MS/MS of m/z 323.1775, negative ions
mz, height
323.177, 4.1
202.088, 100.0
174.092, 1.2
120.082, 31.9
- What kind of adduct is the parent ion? [M-H]-
- Uncharged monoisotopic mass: 324.1838
- From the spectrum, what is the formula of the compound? C20H24N2O2
- Write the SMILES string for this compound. Cc1cc(C)cc(NC(=O)CCC(=O)Nc2cc(C)cc(C)c2)c1
- What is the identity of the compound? N,N'-bis(3,5-dimethylphenyl)butanediamide
- Instrument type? Orbitrap ID-X
- CE: 20% (normalized)
